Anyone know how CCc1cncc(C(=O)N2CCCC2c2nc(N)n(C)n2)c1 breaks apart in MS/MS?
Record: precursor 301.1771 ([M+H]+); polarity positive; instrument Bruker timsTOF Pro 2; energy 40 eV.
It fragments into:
77.040 : 8.9 <C6H5+>, 78.035 : 11.7 <C5H4N+>, 79.055 : 8.9, 95.061 : 21.9, 106.066 : 93.2 <C7H8N+>, 109.077 : 4.6, 111.067 : 11.1 <C4H7N4+>, 134.061 : 75.4 <C8H8NO+>, 136.075 : 5.9 <C8H10NO+>, 139.098 : 10.1 <C6H11N4+>, 149.083 : 5.0 <C7H9N4+>, 151.099 : 100.0 <C7H11N4+>
CCS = 178.7
